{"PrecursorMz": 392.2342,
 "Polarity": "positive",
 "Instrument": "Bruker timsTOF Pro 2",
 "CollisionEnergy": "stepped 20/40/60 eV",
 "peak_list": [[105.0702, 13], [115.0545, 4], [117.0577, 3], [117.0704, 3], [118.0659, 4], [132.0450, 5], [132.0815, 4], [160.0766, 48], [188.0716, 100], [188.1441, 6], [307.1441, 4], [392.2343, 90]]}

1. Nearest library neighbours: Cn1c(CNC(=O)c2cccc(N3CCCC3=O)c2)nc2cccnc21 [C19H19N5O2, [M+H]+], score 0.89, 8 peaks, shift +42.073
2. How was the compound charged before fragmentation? [M+H]+
3. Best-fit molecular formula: C24H29N3O2
4. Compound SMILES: O=C(NCc1ccccc1CN1CCCCC1)c1cccc(N2CCCC2=O)c1
